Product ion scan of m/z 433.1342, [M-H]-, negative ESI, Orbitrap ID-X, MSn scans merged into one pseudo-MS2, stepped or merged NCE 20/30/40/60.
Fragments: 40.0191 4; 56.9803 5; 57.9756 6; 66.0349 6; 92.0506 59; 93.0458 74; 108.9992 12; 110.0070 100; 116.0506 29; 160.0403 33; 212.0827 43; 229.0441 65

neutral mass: 434.1413
formula: C23H22N4O3S
precursor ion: C23H21N4O3S-
fragments: 229.0441 C12H9N2OS-, 110.0070 C5H4NS-, 93.0458 C5H5N2-
smiles: C(=O)(NCC(=O)NCCSc1ccc(C(=O)Nc2ccccc2)cn1)c1ccccc1
name: N-PHENYL-6-({2-[2-(PHENYLFORMAMIDO)ACETAMIDO]ETHYL}SULFANYL)PYRIDINE-3-CARBOXAMIDE
